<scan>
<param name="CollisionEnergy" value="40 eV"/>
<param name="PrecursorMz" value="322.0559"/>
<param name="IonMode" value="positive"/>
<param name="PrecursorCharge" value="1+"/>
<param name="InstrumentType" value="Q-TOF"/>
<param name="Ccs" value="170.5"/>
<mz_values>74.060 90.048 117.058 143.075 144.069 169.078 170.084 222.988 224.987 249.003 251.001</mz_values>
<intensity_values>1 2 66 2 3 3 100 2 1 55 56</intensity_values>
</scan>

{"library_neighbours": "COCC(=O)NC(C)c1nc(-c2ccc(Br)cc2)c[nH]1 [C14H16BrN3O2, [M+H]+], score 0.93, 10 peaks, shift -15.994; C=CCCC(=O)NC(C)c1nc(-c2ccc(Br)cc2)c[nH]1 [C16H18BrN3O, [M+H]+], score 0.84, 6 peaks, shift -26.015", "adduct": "[M+H]+", "formula": "C14H16BrN3O", "precursor_ion": "C14H17BrN3O+", "fragments": "249.003 C11H10BrN2+; 170.084 C11H10N2+; 144.069 C9H8N2+", "groups": "amide, benzene ring, imidazole, aryl bromide", "smiles": "CCC(=O)NC(C)c1nc(-c2ccc(Br)cc2)c[nH]1"}
